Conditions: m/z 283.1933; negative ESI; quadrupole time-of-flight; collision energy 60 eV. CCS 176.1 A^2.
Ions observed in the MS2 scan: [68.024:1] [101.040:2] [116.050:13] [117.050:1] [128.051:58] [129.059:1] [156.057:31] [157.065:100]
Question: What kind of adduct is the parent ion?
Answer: [M-H]-
Question: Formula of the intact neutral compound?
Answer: C17H24N4
Question: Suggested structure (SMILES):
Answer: c1ccc(C(NC2CCCCCCC2)c2nnc[nH]2)cc1
